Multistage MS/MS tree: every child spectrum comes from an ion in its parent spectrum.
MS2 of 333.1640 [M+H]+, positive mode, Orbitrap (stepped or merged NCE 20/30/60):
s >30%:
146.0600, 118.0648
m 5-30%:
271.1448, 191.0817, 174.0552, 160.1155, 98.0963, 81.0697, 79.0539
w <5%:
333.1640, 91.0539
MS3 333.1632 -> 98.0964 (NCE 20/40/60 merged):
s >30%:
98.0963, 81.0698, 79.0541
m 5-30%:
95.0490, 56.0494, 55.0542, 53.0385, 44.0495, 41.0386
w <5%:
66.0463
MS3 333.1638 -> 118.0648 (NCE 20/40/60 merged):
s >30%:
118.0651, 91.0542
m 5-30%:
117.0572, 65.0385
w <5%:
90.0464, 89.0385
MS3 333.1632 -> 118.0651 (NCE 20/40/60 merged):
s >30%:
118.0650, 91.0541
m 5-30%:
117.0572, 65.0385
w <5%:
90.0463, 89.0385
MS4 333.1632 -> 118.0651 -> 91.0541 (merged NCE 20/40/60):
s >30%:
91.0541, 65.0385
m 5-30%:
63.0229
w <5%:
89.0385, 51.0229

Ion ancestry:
C18H25N2O2S+ -(C12H13NO2S)-> C6H12N+
C18H25N2O2S+ -(C10H17NO2S)-> C8H8N+ -(CHN)-> C7H7+
FORMULA: C18H24N2O2S
SMILES: C1CCCN(C(=O)CN2C(=O)Cc3ccccc32)CC1SCC
